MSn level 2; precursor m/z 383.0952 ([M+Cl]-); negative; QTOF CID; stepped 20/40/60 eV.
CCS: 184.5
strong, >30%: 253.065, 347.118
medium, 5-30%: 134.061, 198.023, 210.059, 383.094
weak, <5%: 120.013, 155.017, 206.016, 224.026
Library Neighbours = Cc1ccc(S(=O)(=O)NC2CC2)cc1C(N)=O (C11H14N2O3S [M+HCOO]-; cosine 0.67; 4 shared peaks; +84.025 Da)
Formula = C16H20N4O3S
Smiles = Cc1ccc(S(=O)(=O)NC2CC2)cc1C(=O)NC(C)c1ncc[nH]1
